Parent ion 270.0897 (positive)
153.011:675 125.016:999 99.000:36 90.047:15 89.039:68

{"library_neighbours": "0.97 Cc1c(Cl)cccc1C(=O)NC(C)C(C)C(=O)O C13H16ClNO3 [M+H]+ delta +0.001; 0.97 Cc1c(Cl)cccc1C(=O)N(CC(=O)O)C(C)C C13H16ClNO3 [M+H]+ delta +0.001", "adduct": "[M+H]+", "formula": "C13H16ClNO3", "fragments": "153.011 C8H6ClO+, 125.016 C7H6Cl+, 89.039 C7H5+", "diagnostic_ions": "125.016 = chlorobenzyl", "groups": "carboxylic acid; amide; benzene ring; aryl chloride", "smiles": "Cc1c(Cl)cccc1C(=O)NC(C(=O)O)C(C)C", "name": "(2S)-2-[(3-chloro-2-methylphenyl)formamido]-3-methylbutanoic acid", "instrument": "Bruker timsTOF Pro 2", "collision_energy": "40 eV", "ccs": "228.1"}
